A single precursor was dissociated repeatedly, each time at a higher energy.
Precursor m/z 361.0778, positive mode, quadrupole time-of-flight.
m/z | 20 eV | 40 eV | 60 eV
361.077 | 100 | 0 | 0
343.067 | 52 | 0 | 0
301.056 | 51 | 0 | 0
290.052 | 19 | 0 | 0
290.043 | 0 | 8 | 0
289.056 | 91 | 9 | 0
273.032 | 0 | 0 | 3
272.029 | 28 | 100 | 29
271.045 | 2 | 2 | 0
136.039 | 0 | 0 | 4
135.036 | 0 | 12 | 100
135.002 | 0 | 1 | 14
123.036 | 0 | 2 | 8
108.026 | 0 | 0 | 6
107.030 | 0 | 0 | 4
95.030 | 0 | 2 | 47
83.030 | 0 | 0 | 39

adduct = [M+H]+
fragments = 343.067 C16H12FN4O2S+, 301.056 C14H10FN4OS+, 289.056 C13H10FN4OS+, 272.029 C13H7FN3OS+, 95.030 C6H4F+
formula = C16H13FN4O3S
smiles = O=C(O)CCNC(=O)c1nc(-c2cccs2)n(-c2ccc(F)cc2)n1
